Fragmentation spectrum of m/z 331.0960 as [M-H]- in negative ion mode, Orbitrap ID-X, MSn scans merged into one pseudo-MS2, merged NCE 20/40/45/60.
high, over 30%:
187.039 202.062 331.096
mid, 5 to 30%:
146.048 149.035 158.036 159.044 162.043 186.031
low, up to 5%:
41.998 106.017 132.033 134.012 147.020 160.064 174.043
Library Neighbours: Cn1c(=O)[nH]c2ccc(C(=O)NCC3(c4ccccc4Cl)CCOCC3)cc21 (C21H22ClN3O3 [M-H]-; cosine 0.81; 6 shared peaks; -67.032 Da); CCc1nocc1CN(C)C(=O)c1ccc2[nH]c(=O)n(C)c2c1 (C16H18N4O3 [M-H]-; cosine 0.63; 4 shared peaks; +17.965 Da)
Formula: C16H17ClN4O2
Fragments: 202.062 C10H8N3O2-, 186.031 C9H4N3O2-, 158.036 C8H4N3O-
Smiles: CN(Cc1cc(Cl)cn1C)C(=O)c1ccc2[nH]c(=O)n(C)c2c1
